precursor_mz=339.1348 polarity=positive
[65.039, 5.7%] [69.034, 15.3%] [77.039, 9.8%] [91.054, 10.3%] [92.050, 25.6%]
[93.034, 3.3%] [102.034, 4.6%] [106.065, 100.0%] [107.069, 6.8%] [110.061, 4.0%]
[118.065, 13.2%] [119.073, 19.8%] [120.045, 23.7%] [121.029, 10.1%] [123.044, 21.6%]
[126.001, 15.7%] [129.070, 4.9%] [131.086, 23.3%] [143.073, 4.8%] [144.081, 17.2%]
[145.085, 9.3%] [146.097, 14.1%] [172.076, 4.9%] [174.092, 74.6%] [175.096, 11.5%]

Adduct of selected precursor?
[M+H-H2O]+
What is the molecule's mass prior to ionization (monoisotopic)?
356.1372
Candidate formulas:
C19H20N2O5 (+2.4 ppm), C15H21F5N2S (+9.9 ppm), C15H16N8O3 (+10.0 ppm); 79 CHNOPSFCl formulas within 10 ppm
Best-fit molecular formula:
C19H20N2O5
Top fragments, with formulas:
174.092 C11H12NO+; 106.065 C7H8N+; 92.050 C6H6N+
Identify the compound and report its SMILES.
Cc1oc(CNC(=O)Cc2ccc(N3CCCC3=O)cc2)cc1C(=O)O
MS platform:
Bruker timsTOF Pro 2
Which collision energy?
60 eV
CCS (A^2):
172.7
